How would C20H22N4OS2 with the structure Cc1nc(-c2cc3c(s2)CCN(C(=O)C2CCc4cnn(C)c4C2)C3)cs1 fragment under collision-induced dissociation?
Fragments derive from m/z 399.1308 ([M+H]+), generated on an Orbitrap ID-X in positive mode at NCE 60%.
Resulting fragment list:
# TALL
135.091 [C8H11N2+]
# MEDIUM
208.025 [C10H10NS2+]	94.065 [C6H8N+]	133.076 [C8H9N2+]
# SHORT
187.045 [C11H9NS+]	135.026	220.025 [C11H10NS2+]	163.086 [C9H11N2O+]	108.080 [C7H10N+]	166.998	178.998 [C9H7S2+]	192.113 [C10H14N3O+]	95.049 [C6H7O+]	134.018	120.068 [C7H8N2+]
